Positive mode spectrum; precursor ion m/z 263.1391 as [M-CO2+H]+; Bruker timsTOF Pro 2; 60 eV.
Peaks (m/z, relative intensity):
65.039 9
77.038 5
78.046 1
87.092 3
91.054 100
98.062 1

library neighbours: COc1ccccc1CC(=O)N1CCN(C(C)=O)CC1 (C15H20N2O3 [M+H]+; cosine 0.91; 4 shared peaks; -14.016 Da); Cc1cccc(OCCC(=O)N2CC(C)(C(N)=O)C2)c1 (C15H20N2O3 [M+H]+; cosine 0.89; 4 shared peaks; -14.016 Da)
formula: C15H18N2O5
fragments: 91.054 C7H7+, 87.092 C4H11N2+, 77.038 C6H5+, 65.039 C5H5+
groups: carboxylic acid, amide, methoxy, benzene ring, piperazine
smiles: c1cccc(CC(=O)N2CCN(C(=O)C(=O)O)CC2)c1OC
name: 2-{4-[2-(2-methoxyphenyl)acetyl]piperazin-1-yl}-2-oxoacetic acid
